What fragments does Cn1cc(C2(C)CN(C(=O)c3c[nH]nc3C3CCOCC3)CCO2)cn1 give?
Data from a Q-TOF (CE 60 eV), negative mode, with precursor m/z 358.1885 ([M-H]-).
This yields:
medium, 5 to 30%: 106.0537, 121.0401, 133.0766, 135.0563, 147.0563, 328.1785
tall, over 30%: 121.0768, 133.0402
